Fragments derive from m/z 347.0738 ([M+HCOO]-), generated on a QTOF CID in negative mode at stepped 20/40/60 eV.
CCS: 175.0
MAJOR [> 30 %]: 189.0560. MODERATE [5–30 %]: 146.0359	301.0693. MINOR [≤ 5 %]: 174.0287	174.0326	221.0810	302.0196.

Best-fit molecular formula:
C14H13F3O4
functional_groups:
alcohol, benzene ring, trifluoromethyl
2D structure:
CCc1cc(=O)oc2cc(OCC(O)C(F)(F)F)ccc12
